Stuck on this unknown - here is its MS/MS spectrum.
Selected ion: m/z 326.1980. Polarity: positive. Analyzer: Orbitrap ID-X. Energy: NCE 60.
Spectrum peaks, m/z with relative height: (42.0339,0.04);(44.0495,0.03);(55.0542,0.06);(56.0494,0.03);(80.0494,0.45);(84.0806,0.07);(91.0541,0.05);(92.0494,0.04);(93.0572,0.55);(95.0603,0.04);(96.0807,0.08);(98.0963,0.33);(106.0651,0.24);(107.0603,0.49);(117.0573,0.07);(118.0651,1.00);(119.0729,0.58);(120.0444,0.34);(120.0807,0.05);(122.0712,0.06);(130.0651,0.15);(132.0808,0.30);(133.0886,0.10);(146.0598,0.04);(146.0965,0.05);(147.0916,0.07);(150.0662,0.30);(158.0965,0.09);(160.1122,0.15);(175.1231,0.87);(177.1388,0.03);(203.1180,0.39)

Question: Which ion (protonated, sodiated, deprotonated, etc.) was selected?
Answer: [M+H]+
Question: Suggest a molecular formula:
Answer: C18H23N5O
Question: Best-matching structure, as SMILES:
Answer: C(NC(=O)N1CCCCCC1c1ccncc1)c1ccnc(C)n1
